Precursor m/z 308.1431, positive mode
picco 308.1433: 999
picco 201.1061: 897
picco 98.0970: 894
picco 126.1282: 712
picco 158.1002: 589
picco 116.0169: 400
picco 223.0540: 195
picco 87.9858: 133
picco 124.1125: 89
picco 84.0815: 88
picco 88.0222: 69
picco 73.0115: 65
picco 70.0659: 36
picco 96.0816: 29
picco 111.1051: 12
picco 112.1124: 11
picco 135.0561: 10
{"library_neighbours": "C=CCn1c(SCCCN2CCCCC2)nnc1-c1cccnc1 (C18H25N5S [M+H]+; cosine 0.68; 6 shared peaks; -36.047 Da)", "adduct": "[M+H]+", "formula": "C15H21N3O2S", "diagnostic_ions": "84.0815 = tetrahydropyridinium (piperidine type)", "smiles": "Cc1occc1-c1nnc(SCCCN2CCCCC2)o1", "instrument": "Bruker timsTOF Pro 2", "collision_energy": "stepped 20/40/60 eV", "ccs": "172.1"}
